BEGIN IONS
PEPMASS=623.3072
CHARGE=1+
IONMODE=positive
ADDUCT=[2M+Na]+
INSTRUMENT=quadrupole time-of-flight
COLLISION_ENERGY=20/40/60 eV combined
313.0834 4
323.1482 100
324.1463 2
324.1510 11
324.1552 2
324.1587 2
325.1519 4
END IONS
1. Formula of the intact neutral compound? C16H20N4O2
